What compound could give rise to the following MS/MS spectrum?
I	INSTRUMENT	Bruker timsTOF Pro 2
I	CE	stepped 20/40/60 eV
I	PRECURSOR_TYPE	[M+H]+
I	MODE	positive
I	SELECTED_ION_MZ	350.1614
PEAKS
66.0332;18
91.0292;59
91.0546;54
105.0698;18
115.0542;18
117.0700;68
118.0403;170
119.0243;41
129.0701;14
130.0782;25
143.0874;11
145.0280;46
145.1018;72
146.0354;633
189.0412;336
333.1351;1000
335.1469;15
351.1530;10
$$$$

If [M+H]+ is correct, the neutral compound is 350.1614 - 1.0073 = 349.1541 Da.
Even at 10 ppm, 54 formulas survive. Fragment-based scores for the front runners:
C19H19N5O2 +0.7 ppm, 99%
C14H22F3N5S -1.9 ppm, 99%
C14H20ClN9 +3.2 ppm, 99%
Fragment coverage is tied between C19H19N5O2 and C14H20ClN9; the assignment is C19H19N5O2 (+0.7 ppm, RDBE 13).
Annotated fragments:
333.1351 C19H17N4O2+, loss of ammonia (H3N)
189.0412 C8H5N4O2+, loss of C11H15N
146.0354 C7H4N3O+, loss of C12H16N2O
145.1018 C11H13+, loss of C8H7N5O2
118.0403 C6H4N3+, loss of C13H16N2O2
117.0700 C9H9+, loss of C10H11N5O2
91.0546 C7H7+, loss of C12H13N5O2; benzyl/tropylium
Fragment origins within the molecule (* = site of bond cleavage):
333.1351 *C(=O)c1cnn2c(C(=O)NC(c3ccccc3)C3CC3C)ccnc12
189.0412 *C(=O)c1ccnc2c(C(N)=O)cnn12
145.1018 *C(c1ccccc1)C1CC1C
118.0403 *c1cnn2c(*)ccnc12
Annotated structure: N7-[(2-methylcyclopropyl)(phenyl)methyl]pyrazolo[1,5-a]pyrimidine-3,7-dicarboxamide (C19H19N5O2), CC1CC1C(NC(=O)c1ccnc2c(C(N)=O)cnn12)c1ccccc1
Be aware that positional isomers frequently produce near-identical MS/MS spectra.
